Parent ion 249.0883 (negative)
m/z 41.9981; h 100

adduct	[M-H]-
candidate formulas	C12H14N2O4 (+0.9 ppm), C9H15FN2O5 (-3.7 ppm), C7H15ClN6O2 (+4.3 ppm), C13H10N6 (-4.5 ppm); 6 CHNOPSFCl formulas within 5 ppm
formula	C12H14N2O4
diagnostic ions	41.9981 = cyanate
smiles	O=C(NCC1CCCO1)c1ccnc(C(=O)O)c1
instrument	Orbitrap ID-X
collision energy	NCE 60%
